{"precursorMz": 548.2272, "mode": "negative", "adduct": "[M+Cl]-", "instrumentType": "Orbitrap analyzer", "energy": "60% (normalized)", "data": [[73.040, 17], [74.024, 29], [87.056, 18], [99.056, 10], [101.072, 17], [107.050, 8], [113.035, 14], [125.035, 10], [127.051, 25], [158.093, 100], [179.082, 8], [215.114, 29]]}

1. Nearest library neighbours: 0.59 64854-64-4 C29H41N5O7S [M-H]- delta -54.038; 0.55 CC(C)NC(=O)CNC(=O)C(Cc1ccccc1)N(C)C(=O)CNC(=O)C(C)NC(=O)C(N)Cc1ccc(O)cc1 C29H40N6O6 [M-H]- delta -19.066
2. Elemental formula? C26H35N5O6
3. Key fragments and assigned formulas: 215.114 C8H15N4O3-, 158.093 C6H12N3O2-, 127.051 C5H7N2O2-
4. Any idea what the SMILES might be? CC(NC(=O)C(N)Cc1ccc(O)cc1)C(=O)NCC(=O)N(C)C(Cc1ccccc1)C(=O)NCCO
5. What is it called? DAMGO
